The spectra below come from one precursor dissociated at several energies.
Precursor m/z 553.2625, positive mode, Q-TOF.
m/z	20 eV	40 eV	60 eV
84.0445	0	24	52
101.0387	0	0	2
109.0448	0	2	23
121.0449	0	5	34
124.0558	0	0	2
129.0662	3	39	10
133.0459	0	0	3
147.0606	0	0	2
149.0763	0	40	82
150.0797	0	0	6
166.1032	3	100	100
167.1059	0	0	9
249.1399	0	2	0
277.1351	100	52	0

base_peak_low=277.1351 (C15H18FN2O2+); base_peak_high=166.1032 (C10H13FN+)
Adduct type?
[2M+H]+
Formula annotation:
C15H17FN2O2
2D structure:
O=C1CCC(C(=O)NCC2(c3ccc(F)cc3)CC2)N1
Name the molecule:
(2R)-N-{[1-(4-fluorophenyl)cyclopropyl]methyl}-5-oxopyrrolidine-2-carboxamide
